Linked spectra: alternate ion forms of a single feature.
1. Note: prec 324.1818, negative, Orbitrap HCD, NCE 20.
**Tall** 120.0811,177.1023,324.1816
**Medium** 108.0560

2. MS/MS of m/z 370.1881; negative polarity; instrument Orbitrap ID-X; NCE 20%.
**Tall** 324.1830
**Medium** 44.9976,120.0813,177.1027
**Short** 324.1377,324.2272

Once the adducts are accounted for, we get 325.1891 from 324.1818 as [M-H]-, 325.1899 from 370.1881 as [M+HCOO]-.
Q: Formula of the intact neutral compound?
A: C18H23N5O
Q: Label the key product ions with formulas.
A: from the [M+HCOO]- precursor, 324.1830 C18H22N5O-; 177.1027 C10H13N2O-; 120.0813 C8H10N-
Q: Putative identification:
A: 1-(3,5-dimethylphenyl)-3-methyl-3-[1-(6-methylpyridazin-3-yl)azetidin-3-yl]urea
Q: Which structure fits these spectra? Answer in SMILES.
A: Cc1cc(C)cc(NC(=O)N(C)C2CN(c3ccc(C)nn3)C2)c1
